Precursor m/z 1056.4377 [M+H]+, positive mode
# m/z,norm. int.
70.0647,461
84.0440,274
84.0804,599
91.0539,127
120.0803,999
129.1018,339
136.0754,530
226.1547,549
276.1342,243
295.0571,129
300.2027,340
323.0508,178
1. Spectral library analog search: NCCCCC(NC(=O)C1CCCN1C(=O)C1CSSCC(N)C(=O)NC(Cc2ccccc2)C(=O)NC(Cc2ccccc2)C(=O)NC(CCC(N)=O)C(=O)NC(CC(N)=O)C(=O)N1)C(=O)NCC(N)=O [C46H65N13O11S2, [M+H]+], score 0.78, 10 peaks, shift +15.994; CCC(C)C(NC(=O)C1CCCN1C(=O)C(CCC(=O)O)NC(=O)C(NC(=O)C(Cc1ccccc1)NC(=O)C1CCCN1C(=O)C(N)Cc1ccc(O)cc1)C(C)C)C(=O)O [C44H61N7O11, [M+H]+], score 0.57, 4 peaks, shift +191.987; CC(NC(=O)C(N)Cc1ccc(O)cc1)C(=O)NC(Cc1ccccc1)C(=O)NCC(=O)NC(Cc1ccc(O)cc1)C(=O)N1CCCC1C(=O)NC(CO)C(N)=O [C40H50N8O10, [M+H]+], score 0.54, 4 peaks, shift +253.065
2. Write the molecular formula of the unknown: C46H65N13O12S2
3. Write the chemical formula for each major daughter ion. 300.2027 C13H26N5O3+, 136.0754 C8H10NO+, 120.0803 C8H10N+, 91.0539 C7H7+, 70.0647 C4H8N+
4. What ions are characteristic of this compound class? 136.0754 = tyrosine immonium; 120.0803 = phenylalanine immonium; 91.0539 = benzyl/tropylium; 70.0647 = pyrrolinium (proline/pyrrolidine immonium)
5. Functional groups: amide, lactam, phenol, primary amine, benzene ring, pyrrolidine
6. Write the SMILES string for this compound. C1(Cc2ccccc2)NC(=O)C(Cc2ccc(O)cc2)NC(=O)C(N)CSSCC(C(=O)N2CCCC2C(=O)NC(CCCCN)C(=O)NCC(N)=O)NC(=O)C(CC(N)=O)NC(=O)C(CCC(N)=O)NC1=O
7. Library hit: Lypressin
8. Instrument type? Orbitrap ID-X
9. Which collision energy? merged NCE 20/30/60
